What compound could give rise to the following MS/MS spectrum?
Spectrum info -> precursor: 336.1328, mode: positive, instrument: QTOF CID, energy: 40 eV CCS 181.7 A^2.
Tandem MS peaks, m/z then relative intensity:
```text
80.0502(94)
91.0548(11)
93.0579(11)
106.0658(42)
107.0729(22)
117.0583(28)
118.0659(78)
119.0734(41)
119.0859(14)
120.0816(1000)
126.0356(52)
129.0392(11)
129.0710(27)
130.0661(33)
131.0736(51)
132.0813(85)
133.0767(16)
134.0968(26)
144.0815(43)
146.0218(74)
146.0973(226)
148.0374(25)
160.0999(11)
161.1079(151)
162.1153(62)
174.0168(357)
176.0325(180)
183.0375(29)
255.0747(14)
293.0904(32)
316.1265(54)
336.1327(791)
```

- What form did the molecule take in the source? [M+H]+
- So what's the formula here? C17H16F3N3O
- Give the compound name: 3-[4-(pyridin-4-yl)piperidine-1-carbonyl]-4-(trifluoromethyl)pyridine
- Output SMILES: O=C(c1cnccc1C(F)(F)F)N1CCC(c2ccncc2)CC1
